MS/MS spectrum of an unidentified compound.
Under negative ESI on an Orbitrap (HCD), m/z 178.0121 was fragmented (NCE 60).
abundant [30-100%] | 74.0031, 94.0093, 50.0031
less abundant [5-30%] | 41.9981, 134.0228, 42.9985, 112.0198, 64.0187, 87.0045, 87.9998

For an [M-H]- ion, the uncharged species has mass 178.0121 + 1.0073 = 179.0194 Da.
Within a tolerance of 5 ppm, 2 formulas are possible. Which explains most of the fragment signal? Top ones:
C6H4F3NO2 -0.2 ppm, 67%
C4H9N3OS2 +3.8 ppm, 27%
Alternative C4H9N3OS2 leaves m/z 94.0093 unexplained; C6H4F3NO2 annotates it as C5HFN-.
Most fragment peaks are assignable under C6H4F3NO2, so it is kept (-0.2 ppm, RDBE 4).
Reading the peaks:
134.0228 C5H3F3N-, loss of carbon dioxide (CO2)
112.0198 C5H3FNO-, loss of CF2O
94.0093 C5HFN-, loss of CH2F2O2
74.0031 C5N-, loss of CH3F3O2
64.0187 C4H2N-, loss of C2HF3O2
Give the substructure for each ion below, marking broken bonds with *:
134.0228 *c1ccc(C(F)(F)F)[nH]1
64.0187 *c1ccc(*)[nH]1
Best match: OC(=O)c1ccc(C(F)(F)F)[nH]1 [C6H4F3NO2]
